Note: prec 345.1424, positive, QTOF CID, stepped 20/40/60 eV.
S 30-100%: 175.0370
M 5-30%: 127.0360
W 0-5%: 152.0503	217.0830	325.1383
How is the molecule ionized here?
[M+H]+
What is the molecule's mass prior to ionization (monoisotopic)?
344.1348
State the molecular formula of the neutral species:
C16H19F3N2O3
Key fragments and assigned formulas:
217.0830 C11H12F3O+; 175.0370 C8H6F3O+
Please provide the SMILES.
O=C(NCc1ccc(OC(C)C)cc1C(F)(F)F)C1CCC(=O)N1
